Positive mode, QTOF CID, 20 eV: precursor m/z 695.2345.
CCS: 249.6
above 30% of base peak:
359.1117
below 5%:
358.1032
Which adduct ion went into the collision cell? [2M+Na]+. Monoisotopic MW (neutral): 336.1222. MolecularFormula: C18H16N4O3. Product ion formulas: 359.1117 C18H16N4NaO3+.
